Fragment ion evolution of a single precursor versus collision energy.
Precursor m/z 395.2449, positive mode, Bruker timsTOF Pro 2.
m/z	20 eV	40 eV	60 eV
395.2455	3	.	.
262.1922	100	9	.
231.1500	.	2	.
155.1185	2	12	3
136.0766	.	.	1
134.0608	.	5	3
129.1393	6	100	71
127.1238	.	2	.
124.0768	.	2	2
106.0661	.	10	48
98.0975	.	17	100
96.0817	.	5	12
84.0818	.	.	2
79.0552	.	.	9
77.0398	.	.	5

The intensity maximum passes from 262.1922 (C15H24N3O+) at low energy to 98.0975 (C6H12N+) at high energy.
Adduct	[M+H]+
Formula	C23H30N4O2
Smiles	CN(CC1CCCN(C(=O)c2[nH]ccc2C2CC2)C1)C(=O)c1[nH]ccc1C1CC1
